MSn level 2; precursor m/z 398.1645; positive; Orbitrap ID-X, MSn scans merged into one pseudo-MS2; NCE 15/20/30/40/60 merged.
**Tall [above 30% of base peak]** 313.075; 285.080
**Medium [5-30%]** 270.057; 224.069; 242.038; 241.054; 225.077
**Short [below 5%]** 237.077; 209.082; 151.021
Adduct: [M+H]+
Formula: C20H23N5O2S
Fragments: 313.075 C15H13N4O2S+; 285.080 C14H13N4OS+; 242.038 C12H8N3OS+; 241.054 C12H9N4S+; 225.077 C12H9N4O+
Smiles: COc1ccccc1-n1ncc2c(C)nnc(SCC(=O)N3CCCCC3)c21
